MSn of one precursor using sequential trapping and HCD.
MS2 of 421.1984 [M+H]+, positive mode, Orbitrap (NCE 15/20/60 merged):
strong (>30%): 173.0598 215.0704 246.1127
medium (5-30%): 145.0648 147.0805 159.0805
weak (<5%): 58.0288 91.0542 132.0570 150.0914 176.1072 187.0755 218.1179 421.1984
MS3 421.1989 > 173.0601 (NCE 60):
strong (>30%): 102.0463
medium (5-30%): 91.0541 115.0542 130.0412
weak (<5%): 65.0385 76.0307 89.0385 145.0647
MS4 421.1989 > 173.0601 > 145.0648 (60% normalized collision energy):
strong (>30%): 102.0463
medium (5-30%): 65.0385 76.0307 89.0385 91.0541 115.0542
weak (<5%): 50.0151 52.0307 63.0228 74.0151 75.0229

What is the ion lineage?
C22H25N6O3+ -(C11H16N6O)-> C11H9O2+ -(CO)-> C10H9O+
FORMULA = C22H24N6O3
SMILES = COc1ccc(C2C(C(=O)NCc3nnnn3-c3ccccc3)CCC(=O)N2C)cc1
